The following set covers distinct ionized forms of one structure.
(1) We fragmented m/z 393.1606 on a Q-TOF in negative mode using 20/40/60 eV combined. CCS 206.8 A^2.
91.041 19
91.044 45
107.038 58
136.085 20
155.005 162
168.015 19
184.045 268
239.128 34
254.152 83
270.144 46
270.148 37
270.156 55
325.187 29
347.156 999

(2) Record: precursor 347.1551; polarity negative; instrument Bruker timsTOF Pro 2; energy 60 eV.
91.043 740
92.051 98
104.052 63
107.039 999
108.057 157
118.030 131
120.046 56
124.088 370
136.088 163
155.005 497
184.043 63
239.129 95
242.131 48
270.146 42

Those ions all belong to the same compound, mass 348.1624 from 393.1606 as [M+HCOO]-, 348.1624 from 347.1551 as [M-H]-.
formula	C17H24N4O2S
fragments	from the [M+HCOO]- precursor, 347.156 C17H23N4O2S-, 184.045 C8H10NO2S-, 91.044 C6H5N-
smiles	CCS(=O)(=O)c1ccc(NC2CCc3nc(C(C)C)nn3C2)cc1
